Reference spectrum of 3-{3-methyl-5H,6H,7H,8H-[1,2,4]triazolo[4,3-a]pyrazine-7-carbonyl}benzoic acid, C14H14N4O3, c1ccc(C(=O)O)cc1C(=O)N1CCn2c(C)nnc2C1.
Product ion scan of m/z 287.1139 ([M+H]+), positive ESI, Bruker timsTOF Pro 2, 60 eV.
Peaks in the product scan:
65.0393;28 | 74.0160;2 = C6H2+ | 75.0237;14 = C6H3+ | 77.0394;8 = C6H5+ | 84.0566;5 = C3H6N3+
93.0341;21 = C6H5O+ | 96.0563;5 = C4H6N3+ | 97.0641;3 | 103.0186;10 = C7H3O+ | 105.0338;5 = C7H5O+
110.0721;16 = C5H8N3+ | 121.0291;100 = C7H5O2+ | 133.0288;3 = C8H5O2+ | 137.0827;40 = C6H9N4+ | 149.0252;35 = C8H5O3+
